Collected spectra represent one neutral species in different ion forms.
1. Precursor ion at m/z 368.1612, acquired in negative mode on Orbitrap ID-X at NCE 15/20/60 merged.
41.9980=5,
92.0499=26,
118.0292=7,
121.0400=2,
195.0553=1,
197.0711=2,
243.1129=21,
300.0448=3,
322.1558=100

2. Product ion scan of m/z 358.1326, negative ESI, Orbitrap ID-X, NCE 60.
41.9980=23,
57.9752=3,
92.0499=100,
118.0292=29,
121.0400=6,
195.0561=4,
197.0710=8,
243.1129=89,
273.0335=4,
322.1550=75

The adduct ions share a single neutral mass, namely 323.1630 from 368.1612 as [M+HCOO]-, 323.1632 from 358.1326 as [M+Cl]-.
Formula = C19H21N3O2
Fragments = from the [M+HCOO]- precursor, 322.1558 C19H20N3O2-, 243.1129 C14H15N2O2-, 118.0292 C7H4NO-, 92.0499 C6H6N-, 41.9980 CNO-
Smiles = O=C(Nc1cccc(C(=O)NC2CCCCC2)c1)c1cccnc1
